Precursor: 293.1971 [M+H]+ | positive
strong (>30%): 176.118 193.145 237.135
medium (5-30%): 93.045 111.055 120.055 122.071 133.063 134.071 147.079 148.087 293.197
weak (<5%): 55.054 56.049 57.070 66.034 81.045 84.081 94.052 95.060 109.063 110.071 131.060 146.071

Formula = C15H24N4O2
Diagnostic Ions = 57.070 = butyl cation
Smiles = CC(C)(C)OC(=O)NC1CCCN(c2ncccc2N)C1
Instrument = Orbitrap ID-X, MSn scans merged into one pseudo-MS2
Collision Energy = merged NCE 15/20/30/40/60
